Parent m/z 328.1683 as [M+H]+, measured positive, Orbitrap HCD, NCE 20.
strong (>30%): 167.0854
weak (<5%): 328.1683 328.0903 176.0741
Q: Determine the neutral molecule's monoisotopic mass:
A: 327.1623
Q: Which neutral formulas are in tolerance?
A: C17H26ClNO3 (+2.8 ppm), C23H21NO (-3.9 ppm), C15H22FN3O4 (+4.9 ppm); 17 CHNOPSFCl formulas within 5 ppm
Q: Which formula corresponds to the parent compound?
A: C23H21NO
Q: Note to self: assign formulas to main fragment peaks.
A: 167.0854 C13H11+
Q: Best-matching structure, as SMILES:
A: O=C(NC(c1ccccc1)c1ccccc1)C1CC1c1ccccc1
